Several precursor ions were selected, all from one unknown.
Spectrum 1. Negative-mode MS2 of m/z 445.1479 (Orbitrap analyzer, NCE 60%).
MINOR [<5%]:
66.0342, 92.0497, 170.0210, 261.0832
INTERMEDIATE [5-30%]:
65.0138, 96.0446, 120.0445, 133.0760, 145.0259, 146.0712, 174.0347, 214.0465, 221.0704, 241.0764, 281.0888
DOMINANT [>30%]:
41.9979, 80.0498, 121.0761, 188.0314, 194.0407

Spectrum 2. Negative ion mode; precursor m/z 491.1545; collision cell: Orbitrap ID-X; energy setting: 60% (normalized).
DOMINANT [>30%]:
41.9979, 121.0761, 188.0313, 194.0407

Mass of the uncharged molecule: 446.1552 from 445.1479 as [M-H]-; 446.1563 from 491.1545 as [M+HCOO]-.
- State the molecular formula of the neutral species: C22H21F3N4O3
- Annotate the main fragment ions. from the [M+HCOO]- precursor, 41.9979 CNO-
- Tentative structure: O=C(NCc1ccco1)c1cc(C2CCN(C(=O)c3cccc(C(F)(F)F)c3)CC2)[nH]n1
